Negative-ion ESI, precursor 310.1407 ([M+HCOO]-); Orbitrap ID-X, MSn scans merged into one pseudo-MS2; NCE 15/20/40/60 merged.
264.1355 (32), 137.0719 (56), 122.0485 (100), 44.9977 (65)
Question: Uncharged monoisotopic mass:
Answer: 265.1426
Question: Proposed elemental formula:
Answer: C13H19N3O3
Question: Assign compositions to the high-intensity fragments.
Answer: 264.1355 C13H18N3O3-; 137.0719 C7H9N2O-; 122.0485 C6H6N2O-
Question: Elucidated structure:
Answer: c1cc(OC)nc(C)c1NC(=O)NCC1CCCO1
